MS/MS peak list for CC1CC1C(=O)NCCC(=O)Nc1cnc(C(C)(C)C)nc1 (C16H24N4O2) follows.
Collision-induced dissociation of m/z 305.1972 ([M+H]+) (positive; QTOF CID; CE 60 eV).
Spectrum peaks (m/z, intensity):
152.1192	100	C8H14N3+
137.0951	72
136.0883	59	C7H10N3+
83.0503	51	C5H7O+
191.1057	51
176.0825	44	C9H10N3O+
190.0983	39	C10H12N3O+
96.0579	38	C4H6N3+
